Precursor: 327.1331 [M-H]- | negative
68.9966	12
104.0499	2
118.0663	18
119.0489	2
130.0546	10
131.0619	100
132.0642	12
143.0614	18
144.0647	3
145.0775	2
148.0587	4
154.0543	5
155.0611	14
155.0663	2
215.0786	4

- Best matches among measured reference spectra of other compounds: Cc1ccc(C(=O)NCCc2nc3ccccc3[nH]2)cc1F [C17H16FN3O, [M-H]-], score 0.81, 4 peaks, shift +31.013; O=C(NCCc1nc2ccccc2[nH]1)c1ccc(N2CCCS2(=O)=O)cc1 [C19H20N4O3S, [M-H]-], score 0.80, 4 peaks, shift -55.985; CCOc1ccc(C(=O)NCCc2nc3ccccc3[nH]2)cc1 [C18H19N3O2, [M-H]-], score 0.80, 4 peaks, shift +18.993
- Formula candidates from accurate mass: C16H19F3N2O2 (+1.6 ppm), C13H20F4N2O3 (-1.9 ppm), C21H22ClF (+3.0 ppm), C13H21ClN6O2 (-3.3 ppm); 50 CHNOPSFCl formulas within 10 ppm
- What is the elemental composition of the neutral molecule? C16H19F3N2O2
- Precursor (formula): C16H18F3N2O2-
- RDBE: 7
- Inferred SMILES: O=C(Nc1cccc2c1CN(CC(F)(F)F)C2)C1(O)CCCC1
- MS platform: Bruker timsTOF Pro 2
- CE: 60 eV
- Collision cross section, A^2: 176.6
